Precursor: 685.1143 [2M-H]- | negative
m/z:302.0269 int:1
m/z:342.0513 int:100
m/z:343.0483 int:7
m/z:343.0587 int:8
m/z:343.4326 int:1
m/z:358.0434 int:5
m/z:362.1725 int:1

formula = C14H12F3N3O2S
instrument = Bruker timsTOF Pro 2
collision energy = 20 eV
ccs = 253.3
